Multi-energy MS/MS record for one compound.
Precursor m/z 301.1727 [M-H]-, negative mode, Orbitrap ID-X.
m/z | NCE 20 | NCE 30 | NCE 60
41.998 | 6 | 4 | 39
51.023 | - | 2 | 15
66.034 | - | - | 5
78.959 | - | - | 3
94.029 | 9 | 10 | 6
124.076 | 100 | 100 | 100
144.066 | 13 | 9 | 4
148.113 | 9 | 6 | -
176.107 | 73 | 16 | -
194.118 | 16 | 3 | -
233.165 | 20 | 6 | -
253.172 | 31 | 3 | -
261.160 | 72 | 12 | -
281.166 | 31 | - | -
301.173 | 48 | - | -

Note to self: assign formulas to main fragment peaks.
281.166 C15H22FN2O2-; 261.160 C15H21N2O2-; 253.172 C14H22FN2O-; 233.165 C14H21N2O-; 194.118 C11H16NO2-; 176.107 C11H14NO-; 124.076 C7H10NO-; 94.029 C5H4NO-
Provide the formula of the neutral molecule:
C15H24F2N2O2
Connectivity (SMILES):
CC(C)NC(=O)C1CCCC(NC(=O)C2C(C)C2(F)F)C1
